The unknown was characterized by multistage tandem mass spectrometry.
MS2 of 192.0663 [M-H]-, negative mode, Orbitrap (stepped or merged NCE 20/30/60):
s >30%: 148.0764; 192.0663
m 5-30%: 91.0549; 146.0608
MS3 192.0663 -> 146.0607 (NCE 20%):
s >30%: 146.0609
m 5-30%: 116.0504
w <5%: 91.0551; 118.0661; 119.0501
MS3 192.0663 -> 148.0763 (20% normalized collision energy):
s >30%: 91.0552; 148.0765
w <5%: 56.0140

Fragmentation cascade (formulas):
C10H10NO3- -(CH2O2)-> C9H8NO-
C10H10NO3- -(CO2)-> C9H10NO-
formula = C10H11NO3
class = Organic acids and derivatives > Carboxylic acids and derivatives
smiles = OC(=O)CNC(=O)c1cccc(C)c1
name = 3-Methylhippuric acid
